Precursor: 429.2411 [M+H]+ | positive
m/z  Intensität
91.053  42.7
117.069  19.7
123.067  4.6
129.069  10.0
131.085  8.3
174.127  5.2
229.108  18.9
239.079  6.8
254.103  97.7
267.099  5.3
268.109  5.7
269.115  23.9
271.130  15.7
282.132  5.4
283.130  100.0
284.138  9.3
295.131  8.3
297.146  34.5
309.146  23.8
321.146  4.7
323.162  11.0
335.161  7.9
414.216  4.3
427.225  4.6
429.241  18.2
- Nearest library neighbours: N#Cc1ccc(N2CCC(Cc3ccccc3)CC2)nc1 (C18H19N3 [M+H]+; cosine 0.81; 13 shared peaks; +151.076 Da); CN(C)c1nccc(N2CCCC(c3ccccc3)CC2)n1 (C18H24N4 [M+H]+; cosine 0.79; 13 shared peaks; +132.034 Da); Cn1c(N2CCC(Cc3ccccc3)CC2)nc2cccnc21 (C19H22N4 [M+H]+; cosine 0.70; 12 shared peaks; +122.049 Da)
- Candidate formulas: C21H39ClF2O2S (+2.5 ppm), C25H28N6O (+3.2 ppm), C21H33FN2O6 (+3.6 ppm); 48 CHNOPSFCl formulas within 5 ppm
- Formula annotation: C25H28N6O
- Which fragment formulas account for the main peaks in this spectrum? 297.146 C15H17N6O+, 283.130 C14H15N6O+, 254.103 C13H12N5O+
- What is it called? 6-(4-benzylpiperidin-1-yl)-N-(4-methoxyphenyl)-1-methyl-1H-pyrazolo[3,4-d]pyrimidin-4-amine
- Proposed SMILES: COc1ccc(Nc2nc(N3CCC(Cc4ccccc4)CC3)nc3c2cnn3C)cc1
- Instrument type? Orbitrap ID-X
- Energy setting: NCE 60
